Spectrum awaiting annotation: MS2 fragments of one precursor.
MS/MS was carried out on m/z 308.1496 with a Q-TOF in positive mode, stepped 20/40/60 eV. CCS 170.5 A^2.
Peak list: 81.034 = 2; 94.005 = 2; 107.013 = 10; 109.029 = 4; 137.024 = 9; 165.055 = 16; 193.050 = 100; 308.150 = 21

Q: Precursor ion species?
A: [M+H]+
Q: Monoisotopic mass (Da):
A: 307.1420
Q: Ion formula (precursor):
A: C16H22NO5+
Q: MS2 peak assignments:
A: 193.050 C10H9O4+; 165.055 C9H9O3+; 107.013 C6H3O2+
Q: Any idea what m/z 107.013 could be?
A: C6H3O2+
Q: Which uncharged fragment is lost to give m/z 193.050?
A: C6H13NO
Q: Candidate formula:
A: C16H21NO5
Q: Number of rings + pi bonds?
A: 7
Q: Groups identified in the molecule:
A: amide; methoxy; benzene ring; morpholine
Q: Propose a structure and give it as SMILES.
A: COc1cc(C(=O)N2CC(C)OCC2C)cc2c1OCCO2
